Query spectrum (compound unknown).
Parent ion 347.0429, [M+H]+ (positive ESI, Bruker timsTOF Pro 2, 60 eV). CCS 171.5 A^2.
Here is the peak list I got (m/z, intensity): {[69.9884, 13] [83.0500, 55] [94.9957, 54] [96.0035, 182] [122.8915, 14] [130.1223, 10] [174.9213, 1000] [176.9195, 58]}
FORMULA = C13H19BrN2O2S
SMILES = c1(CNC(=O)N(CC)CC2CCOC2)cc(Br)cs1
